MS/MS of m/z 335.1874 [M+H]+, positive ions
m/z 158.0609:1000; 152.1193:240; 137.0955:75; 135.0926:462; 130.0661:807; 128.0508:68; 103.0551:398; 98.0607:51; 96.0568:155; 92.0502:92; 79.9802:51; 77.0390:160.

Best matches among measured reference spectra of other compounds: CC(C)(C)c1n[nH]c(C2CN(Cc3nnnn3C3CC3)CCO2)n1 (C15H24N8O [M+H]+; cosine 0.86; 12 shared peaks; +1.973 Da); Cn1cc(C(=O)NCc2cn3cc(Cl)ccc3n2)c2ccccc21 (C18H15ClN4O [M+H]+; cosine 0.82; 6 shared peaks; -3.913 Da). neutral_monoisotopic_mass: 334.1794. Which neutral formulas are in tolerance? C20H22N4O (+2.3 ppm), C19H27ClN2O (-3.2 ppm), C19H26O5 (+6.3 ppm), C16H28ClFN2O2 (-6.6 ppm), C13H19FN10 (+6.9 ppm); 31 CHNOPSFCl formulas within 10 ppm. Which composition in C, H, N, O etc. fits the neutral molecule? C20H22N4O. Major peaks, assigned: 158.0609 C10H8NO+, 135.0926 C8H11N2+, 130.0661 C9H8N+. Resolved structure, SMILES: Cc1ccnc(N2CCN(C(=O)c3c(C)[nH]c4ccccc34)CC2)c1. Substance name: 2-methyl-3-[4-(4-methylpyridin-2-yl)piperazine-1-carbonyl]-1H-indole. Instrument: Bruker timsTOF Pro 2. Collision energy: 60 eV. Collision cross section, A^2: 179.2.
